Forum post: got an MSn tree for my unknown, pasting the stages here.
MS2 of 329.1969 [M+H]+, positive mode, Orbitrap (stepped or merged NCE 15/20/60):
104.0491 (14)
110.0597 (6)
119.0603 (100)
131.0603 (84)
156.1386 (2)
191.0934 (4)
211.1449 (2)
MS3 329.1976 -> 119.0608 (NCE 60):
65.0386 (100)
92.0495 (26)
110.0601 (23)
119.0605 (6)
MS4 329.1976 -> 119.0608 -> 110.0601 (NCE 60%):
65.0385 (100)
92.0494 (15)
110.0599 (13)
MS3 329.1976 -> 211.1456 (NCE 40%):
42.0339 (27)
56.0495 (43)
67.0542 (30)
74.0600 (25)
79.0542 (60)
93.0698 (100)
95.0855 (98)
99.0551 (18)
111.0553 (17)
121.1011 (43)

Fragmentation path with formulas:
C18H25N4O2+ -(C11H18N2O2)-> C7H7N2+
C18H25N4O2+ -(C7H6N2)-> C11H19N2O2+
{"formula": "C18H24N4O2", "smiles": "O=C(NCc1cnn2ccccc12)NC1CCOC2(CCCC2)C1"}
